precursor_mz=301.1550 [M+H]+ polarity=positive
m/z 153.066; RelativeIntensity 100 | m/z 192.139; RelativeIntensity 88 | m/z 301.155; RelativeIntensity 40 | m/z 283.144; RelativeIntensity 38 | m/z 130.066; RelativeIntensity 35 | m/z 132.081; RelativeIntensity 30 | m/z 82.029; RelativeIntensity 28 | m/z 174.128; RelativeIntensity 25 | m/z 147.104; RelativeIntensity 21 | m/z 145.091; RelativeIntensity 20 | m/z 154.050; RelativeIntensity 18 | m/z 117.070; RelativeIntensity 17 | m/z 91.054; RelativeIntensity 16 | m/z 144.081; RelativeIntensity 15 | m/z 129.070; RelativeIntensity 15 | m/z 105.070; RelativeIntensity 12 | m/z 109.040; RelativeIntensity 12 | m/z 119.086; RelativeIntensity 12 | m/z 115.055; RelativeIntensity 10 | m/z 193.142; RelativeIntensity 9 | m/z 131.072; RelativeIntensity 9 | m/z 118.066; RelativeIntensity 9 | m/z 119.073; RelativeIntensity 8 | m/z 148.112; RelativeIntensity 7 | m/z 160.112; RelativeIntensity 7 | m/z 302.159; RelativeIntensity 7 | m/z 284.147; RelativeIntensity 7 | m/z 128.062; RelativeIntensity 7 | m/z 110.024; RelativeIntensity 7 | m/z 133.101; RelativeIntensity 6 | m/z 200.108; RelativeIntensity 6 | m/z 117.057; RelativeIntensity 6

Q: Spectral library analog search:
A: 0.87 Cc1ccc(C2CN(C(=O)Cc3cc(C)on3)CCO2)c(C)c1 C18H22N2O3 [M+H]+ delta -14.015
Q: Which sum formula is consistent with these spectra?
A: C17H20N2O3
Q: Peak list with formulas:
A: 283.144 C17H19N2O2+; 192.139 C12H18NO+; 153.066 C7H9N2O2+; 132.081 C9H10N+; 130.066 C9H8N+
Q: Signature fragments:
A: 91.054 = benzyl/tropylium
Q: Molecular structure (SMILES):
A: CCc1ccc(C2CN(C(=O)Cc3ccon3)CCO2)cc1
Q: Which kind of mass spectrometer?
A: Bruker timsTOF Pro 2
Q: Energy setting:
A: stepped 20/40/60 eV
Q: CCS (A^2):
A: 173.3
